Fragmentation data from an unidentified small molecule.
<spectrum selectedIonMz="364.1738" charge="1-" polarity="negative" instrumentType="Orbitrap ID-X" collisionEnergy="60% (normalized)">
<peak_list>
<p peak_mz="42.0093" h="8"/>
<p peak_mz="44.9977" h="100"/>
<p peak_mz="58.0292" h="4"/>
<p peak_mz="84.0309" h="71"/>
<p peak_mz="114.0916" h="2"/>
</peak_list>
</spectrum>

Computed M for [M+HCOO]-: 364.1738 - 44.9982 = 319.1756
Accurate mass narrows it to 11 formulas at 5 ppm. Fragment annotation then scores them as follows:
C14H21N7O2 -0.2 ppm, 100%
C9H24F3N7S -3.1 ppm, 62%
C11H22FN7O3 -3.8 ppm, 100%
Parsimony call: C14H21N7O2 (-0.2 ppm, RDBE 8) beats C11H22FN7O3, which covers the fragments equally but needs more heteroatom kinds.
Which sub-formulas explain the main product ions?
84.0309 CH2N5-, loss of C14H20N2O4
58.0292 C2H4NO-, loss of C13H18N6O3
Bond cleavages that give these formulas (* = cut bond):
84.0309 *n1nnnc1N
58.0292 *CC(=O)N*
Annotation: CC(C)(C)NC(=O)COc1ccc(CNn2nnnc2N)cc1, C14H21N7O2
